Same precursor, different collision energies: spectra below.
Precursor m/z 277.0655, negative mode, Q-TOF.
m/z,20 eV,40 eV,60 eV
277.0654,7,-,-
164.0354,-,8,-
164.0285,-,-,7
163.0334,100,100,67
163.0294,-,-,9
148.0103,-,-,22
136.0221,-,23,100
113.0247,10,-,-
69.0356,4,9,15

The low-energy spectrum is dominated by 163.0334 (C8H7N2S-), the high-energy spectrum by 136.0221 (C7H6NS-).
Note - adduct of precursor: [M-H]-
Assign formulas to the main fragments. 163.0334 C8H7N2S-; 148.0103 C7H4N2S-; 136.0221 C7H6NS-; 113.0247 C5H5O3-; 69.0356 C4H5O-
Best-fit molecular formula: C13H14N2O3S
Molecular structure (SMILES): n1c(NC(=O)CCCC(=O)O)sc2cc(C)ccc12
